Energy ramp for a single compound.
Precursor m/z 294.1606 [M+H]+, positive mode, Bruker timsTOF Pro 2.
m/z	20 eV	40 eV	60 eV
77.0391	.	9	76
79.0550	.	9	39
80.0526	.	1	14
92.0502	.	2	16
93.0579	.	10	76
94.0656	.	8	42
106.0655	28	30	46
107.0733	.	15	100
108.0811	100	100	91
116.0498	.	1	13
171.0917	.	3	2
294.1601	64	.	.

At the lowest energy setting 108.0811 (C7H10N+) is the base peak; at the highest, 107.0733 (C7H9N+) is.
FRAGMENTS	116.0498 C8H6N+; 108.0811 C7H10N+; 107.0733 C7H9N+; 106.0655 C7H8N+; 94.0656 C6H8N+; 93.0579 C6H7N+; 92.0502 C6H6N+; 79.0550 C6H7+
FORMULA	C18H19N3O
SMILES	Cc1cncc(CN2CCOC(c3cccc(C#N)c3)C2)c1
NAME	3-{4-[(5-methylpyridin-3-yl)methyl]morpholin-2-yl}benzonitrile
